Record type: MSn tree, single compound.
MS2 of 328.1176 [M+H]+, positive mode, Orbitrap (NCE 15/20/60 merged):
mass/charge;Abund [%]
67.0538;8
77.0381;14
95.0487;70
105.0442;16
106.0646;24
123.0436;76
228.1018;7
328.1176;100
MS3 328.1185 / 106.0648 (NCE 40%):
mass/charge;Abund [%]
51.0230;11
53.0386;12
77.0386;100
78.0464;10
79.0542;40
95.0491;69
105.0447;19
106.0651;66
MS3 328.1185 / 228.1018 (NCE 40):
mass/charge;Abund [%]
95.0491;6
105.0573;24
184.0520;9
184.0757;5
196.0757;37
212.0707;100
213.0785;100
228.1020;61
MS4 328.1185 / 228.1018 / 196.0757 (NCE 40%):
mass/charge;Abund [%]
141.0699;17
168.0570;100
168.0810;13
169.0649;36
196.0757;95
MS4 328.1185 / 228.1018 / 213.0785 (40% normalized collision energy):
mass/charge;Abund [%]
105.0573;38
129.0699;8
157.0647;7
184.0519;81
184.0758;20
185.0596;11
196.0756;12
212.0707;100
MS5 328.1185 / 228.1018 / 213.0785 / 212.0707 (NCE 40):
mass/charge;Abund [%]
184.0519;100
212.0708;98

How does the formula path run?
C18H18NO5+, minus C11H10O5 gives C7H8N+
C18H18NO5+, minus C4H4O3 gives C14H14NO2+, minus CH4O gives C13H10NO+
C18H18NO5+, minus C4H4O3 gives C14H14NO2+, minus CH3 gives C13H11NO2+, minus H gives C13H10NO2+
Question: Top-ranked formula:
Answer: C18H17NO5
Question: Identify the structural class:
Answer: Diphenylethers
Question: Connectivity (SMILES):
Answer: COc1ccccc1Oc1ccc(N2CC(C(=O)O)CC2=O)cc1
Question: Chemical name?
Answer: 1-[4-(2-methoxyphenoxy)phenyl]-5-oxopyrrolidine-3-carboxylic acid
